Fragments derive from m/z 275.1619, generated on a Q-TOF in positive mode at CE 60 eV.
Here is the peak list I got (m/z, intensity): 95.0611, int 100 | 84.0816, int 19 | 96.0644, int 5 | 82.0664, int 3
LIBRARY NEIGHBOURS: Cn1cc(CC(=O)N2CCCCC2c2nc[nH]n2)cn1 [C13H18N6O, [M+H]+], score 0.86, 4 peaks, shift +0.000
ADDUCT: [M+H]+
CANDIDATE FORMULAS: C13H18N6O (+1.5 ppm), C15H24F2S (-7.5 ppm), C17H22O3 (-8.3 ppm); 14 CHNOPSFCl formulas within 10 ppm
FORMULA: C13H18N6O
PRECURSOR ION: C13H19N6O+
FRAGMENTS: 95.0611 C5H7N2+; 84.0816 C5H10N+
SMILES: Cn1cc(CC(=O)N2CCCC2Cn2ccnn2)cn1
